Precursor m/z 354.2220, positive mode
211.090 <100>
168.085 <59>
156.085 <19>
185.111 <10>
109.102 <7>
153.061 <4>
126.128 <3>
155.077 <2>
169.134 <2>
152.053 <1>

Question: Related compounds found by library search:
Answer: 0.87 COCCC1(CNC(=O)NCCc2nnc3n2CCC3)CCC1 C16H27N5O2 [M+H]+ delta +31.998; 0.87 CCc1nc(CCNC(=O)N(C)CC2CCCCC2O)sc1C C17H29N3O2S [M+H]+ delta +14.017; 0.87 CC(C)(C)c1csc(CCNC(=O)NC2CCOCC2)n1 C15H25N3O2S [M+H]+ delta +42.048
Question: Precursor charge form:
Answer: [M+H]+
Question: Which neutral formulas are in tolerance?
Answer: C26H27N (+1.1 ppm), C18H31N3O2S (+2.9 ppm), C17H33ClFNO3 (+4.0 ppm), C20H29F2NO2 (-5.4 ppm), C17H30F3NO3 (-8.6 ppm); 29 CHNOPSFCl formulas within 10 ppm
Question: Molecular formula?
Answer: C18H31N3O2S
Question: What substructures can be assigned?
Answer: urea; thiazole
Question: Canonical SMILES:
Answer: CC1(C)CC(NC(=O)NCCc2nc(C(C)(C)C)cs2)C(C)(C)O1
Question: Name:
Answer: 3-[2-(4-tert-butyl-1,3-thiazol-2-yl)ethyl]-1-(2,2,5,5-tetramethyloxolan-3-yl)urea
Question: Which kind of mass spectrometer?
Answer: Bruker timsTOF Pro 2
Question: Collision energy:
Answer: 40 eV
Question: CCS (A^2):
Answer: 191.1
